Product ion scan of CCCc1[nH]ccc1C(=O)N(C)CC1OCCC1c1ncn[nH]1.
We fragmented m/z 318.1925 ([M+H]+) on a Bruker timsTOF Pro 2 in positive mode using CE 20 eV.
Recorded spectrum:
| m/z | rel. int. | ion |
|---|---|---|
| 136.0763 | 34 | C8H10NO+ |
| 152.0826 | 8 | C7H10N3O+ |
| 183.1249 | 100 | C8H15N4O+ |
| 318.1928 | 8 | C16H24N5O2+ |
